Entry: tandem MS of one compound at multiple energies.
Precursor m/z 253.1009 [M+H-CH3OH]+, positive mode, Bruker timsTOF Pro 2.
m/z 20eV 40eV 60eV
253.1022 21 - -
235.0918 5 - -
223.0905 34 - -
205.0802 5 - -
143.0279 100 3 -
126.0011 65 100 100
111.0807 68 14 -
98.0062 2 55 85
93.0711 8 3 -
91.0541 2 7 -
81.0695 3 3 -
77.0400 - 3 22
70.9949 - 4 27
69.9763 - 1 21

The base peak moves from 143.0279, C5H7N2OS+, at the lowest energy to 126.0011, C5H4NOS+, at the highest.
FRAGMENTS	223.0905 C11H15N2OS+; 143.0279 C5H7N2OS+; 126.0011 C5H4NOS+; 111.0807 C7H11O+; 98.0062 C4H4NS+; 77.0400 C6H5+
FORMULA	C13H20N2O3S
SMILES	COC1(C(C)NC(=O)c2cc(C)sn2)CCOCC1
